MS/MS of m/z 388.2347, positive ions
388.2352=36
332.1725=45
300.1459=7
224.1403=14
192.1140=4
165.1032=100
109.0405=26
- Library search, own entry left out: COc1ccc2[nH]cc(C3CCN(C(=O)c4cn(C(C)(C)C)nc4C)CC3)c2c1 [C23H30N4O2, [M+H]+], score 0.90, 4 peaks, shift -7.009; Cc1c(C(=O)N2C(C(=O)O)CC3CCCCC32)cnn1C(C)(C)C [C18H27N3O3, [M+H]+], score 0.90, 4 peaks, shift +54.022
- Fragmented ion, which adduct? [M+H]+
- Neutral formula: C20H29N5O3
- Structure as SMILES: COC1(c2nc(C3CC3)no2)CCN(C(=O)c2cn(C(C)(C)C)nc2C)CC1
- Name: 1-(1-tert-butyl-3-methyl-1H-pyrazole-4-carbonyl)-4-(3-cyclopropyl-1,2,4-oxadiazol-5-yl)-4-methoxypiperidine
- Which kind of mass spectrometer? Bruker timsTOF Pro 2
- Which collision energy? 20 eV
- Collision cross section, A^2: 205.8
